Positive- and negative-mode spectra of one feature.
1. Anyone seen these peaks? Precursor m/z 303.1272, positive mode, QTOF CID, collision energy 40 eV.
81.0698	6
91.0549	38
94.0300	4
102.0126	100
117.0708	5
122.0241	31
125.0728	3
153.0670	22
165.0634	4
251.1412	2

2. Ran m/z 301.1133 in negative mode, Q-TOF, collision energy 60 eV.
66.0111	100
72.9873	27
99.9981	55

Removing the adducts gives 302.1199 from 303.1272 as [M+H]+; 302.1206 from 301.1133 as [M-H]-.
formula	C15H18N4OS
fragments	from the [M-H]- precursor, 99.9981 C2H2N3S-
smiles	c1ccc(C(NC(=O)Nc2nncs2)C2CCCC2)cc1
